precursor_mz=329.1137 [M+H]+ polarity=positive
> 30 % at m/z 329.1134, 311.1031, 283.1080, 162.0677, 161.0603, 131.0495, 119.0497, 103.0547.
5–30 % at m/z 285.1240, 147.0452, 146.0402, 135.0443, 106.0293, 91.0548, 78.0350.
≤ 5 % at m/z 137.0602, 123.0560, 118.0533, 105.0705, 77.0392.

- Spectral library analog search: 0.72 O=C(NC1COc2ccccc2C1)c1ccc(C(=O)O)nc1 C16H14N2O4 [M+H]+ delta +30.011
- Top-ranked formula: C17H16N2O5
- Give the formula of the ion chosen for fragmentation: C17H17N2O5+
- Main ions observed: 283.1080 C16H15N2O3+; 162.0677 C10H10O2+; 161.0603 C10H9O2+
- Peaks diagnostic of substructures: 91.0548 = benzyl/tropylium
- Write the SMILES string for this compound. COc1cccc2c1OCC(NC(=O)c1ccc(C(=O)O)nc1)C2
- Putative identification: 5-[(8-methoxy-3,4-dihydro-2H-1-benzopyran-3-yl)carbamoyl]pyridine-2-carboxylic acid
- Which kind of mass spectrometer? Bruker timsTOF Pro 2
- Collision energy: stepped 20/40/60 eV
- CCS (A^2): 183.6
